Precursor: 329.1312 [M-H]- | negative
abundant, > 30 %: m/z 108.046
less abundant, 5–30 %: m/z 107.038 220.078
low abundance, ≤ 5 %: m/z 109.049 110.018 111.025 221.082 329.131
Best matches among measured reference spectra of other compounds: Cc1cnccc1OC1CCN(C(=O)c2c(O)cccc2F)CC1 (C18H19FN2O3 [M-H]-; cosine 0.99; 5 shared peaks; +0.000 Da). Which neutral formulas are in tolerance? C18H19FN2O3 (+1.5 ppm), C10H23FN4O5S (+3.5 ppm), C26H18 (-7.2 ppm); 57 CHNOPSFCl formulas within 10 ppm. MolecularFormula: C18H19FN2O3. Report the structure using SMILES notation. Cc1cnccc1OC1CCN(C(=O)c2cccc(F)c2O)CC1. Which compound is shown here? 2-fluoro-6-{4-[(3-methylpyridin-4-yl)oxy]piperidine-1-carbonyl}phenol. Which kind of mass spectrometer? Bruker timsTOF Pro 2. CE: stepped 20/40/60 eV. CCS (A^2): 182.1.
